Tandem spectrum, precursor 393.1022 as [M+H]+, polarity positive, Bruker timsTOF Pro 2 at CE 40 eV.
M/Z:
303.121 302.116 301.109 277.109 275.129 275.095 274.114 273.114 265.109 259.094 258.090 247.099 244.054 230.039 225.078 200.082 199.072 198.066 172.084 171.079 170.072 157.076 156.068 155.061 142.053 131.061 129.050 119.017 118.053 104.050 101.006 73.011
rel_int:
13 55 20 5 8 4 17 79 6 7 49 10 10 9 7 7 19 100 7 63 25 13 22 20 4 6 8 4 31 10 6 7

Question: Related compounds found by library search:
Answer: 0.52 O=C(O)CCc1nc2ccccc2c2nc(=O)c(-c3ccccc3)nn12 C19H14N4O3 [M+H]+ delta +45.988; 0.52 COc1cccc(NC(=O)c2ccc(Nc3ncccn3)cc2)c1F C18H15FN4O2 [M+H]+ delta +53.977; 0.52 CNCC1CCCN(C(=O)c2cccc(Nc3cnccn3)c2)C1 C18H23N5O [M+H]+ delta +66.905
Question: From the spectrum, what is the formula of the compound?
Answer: C20H16N4O3S
Question: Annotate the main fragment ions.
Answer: 301.109 C18H13N4O+; 275.129 C17H15N4+; 273.114 C17H13N4+; 247.099 C15H11N4+; 73.011 C3H5S+
Question: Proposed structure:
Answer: CC(SCC(=O)O)c1nc2ccccc2c2nc(=O)c(-c3ccccc3)nn12
